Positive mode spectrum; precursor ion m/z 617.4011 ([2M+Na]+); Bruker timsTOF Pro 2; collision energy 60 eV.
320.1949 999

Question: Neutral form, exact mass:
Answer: 297.2052
Question: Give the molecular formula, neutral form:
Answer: C15H27N3O3
Question: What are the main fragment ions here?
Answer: 320.1949 C15H27N3NaO3+
